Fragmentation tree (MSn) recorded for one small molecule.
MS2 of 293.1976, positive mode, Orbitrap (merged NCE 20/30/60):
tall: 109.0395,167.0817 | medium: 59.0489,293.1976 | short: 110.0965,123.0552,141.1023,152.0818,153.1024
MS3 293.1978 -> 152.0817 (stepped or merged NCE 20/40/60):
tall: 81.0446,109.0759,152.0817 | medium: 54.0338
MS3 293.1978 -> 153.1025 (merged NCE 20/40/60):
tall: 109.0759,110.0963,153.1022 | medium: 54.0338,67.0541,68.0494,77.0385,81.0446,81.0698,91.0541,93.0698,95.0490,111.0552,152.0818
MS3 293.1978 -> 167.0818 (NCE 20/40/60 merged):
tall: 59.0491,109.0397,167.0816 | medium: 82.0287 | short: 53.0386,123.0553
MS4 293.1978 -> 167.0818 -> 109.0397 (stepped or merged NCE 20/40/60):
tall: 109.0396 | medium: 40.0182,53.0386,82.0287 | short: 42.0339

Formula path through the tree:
C15H25N4O2+ -(C8H15NO)-> C7H10N3O+
C15H25N4O2+ -(C7H12N2O)-> C8H13N2O+
C15H25N4O2+ -(C7H14N2)-> C8H11N2O2+ -(C3H6O)-> C5H5N2O+
Adduct	[M+H]+
Formula	C15H24N4O2
Smiles	COCCn1ncc(C(=O)N2CC3CCCC3(N)C2)c1C
